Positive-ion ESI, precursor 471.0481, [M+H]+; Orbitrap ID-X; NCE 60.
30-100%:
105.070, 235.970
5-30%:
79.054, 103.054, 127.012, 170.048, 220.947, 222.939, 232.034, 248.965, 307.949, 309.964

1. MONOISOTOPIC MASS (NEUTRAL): 470.0412
2. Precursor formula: C21H20BrN4O2S+
3. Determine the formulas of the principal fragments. 307.949 C11H7BrN3OS+; 105.070 C8H9+; 79.054 C6H7+
4. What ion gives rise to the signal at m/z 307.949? C11H7BrN3OS+
5. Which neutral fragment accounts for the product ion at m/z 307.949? C10H13NO
6. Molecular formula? C21H19BrN4O2S
7. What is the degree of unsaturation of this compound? 14
8. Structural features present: amide; thioether; benzene ring; furan; aryl bromide
9. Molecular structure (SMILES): CC(NC(=O)CSc1nnc(-c2cc3cc(Br)ccc3o2)n1C)c1ccccc1
10. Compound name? 2-{[5-(5-bromo-1-benzofuran-2-yl)-4-methyl-4H-1,2,4-triazol-3-yl]sulfanyl}-N-(1-phenylethyl)acetamide
